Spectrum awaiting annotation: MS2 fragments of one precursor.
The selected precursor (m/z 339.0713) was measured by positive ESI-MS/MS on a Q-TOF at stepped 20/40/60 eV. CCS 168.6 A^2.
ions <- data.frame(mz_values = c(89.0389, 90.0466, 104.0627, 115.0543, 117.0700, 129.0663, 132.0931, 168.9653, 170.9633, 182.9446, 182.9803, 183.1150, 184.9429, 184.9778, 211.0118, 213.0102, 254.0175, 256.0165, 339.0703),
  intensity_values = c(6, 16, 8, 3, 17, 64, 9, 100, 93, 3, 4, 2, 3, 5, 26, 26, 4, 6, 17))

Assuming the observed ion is [M+H]+, M is 339.0713 - 1.0073 = 338.0640 Da.
Allowing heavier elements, C15H19BrN2O2 fits at +3.1 ppm (RDBE 7).
Diagnostic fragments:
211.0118 C10H12Br+, loss of C5H8N2O2
182.9803 C8H8Br+, loss of C7H12N2O2
132.0931 C10H12+, loss of C5H8BrN2O2
129.0663 C5H9N2O2+, loss of C10H11Br
117.0700 C9H9+, loss of C6H11BrN2O2
Interpreted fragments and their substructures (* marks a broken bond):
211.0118 *CC(C)(C)c1ccc(Br)cc1
132.0931 *CC(C)(C)c1ccc(*)cc1
129.0663 *NC(=O)C(=O)NC1CC1
117.0700 *c1ccc(C(*)(C)C)cc1
What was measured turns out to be CC(C)(CNC(=O)C(=O)NC1CC1)c1ccc(Br)cc1, i.e. C15H19BrN2O2.
